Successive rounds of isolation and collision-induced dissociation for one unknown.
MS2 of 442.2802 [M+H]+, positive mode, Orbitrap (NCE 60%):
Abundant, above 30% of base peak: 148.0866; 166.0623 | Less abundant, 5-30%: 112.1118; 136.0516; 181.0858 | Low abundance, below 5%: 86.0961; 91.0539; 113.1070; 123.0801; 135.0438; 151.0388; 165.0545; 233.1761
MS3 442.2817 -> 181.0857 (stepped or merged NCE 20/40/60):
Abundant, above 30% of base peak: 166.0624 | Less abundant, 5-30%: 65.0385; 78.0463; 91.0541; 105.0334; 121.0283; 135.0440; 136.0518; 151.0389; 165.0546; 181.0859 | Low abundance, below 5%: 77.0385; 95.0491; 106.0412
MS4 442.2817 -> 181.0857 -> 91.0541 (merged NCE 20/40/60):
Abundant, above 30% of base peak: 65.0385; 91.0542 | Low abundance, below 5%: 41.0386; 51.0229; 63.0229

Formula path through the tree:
C24H36N5O3+ -(C14H23N5)-> C10H13O3+ -(C3H6O3)-> C7H7+
1. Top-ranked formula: C24H35N5O3
2. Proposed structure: CCCN1CCN(c2ncc3c(n2)CCN(Cc2ccc(OC)c(OC)c2OC)C3)CC1
3. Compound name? 1-PROPYL-4-{6-[(2,3,4-TRIMETHOXYPHENYL)METHYL]-5H,6H,7H,8H-PYRIDO[4,3-D]PYRIMIDIN-2-YL}PIPERAZINE
